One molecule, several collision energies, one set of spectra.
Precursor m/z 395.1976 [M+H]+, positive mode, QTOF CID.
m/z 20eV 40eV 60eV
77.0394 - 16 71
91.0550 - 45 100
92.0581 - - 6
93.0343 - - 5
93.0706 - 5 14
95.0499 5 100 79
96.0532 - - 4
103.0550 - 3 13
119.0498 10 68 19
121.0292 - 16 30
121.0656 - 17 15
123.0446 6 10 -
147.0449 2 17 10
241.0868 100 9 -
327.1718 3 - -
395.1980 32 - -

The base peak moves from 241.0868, C15H13O3+, at the lowest energy to 91.0550, C7H7+, at the highest.
- Which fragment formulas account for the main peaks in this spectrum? 241.0868 C15H13O3+; 147.0449 C9H7O2+; 123.0446 C7H7O2+; 121.0656 C8H9O+; 121.0292 C7H5O2+; 119.0498 C8H7O+; 103.0550 C8H7+; 95.0499 C6H7O+
- what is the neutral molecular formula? C23H26N2O4
- Connectivity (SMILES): O=C(c1ccccc1OCCOc1ccccc1)N1CCN(C(=O)C2CC2)CC1
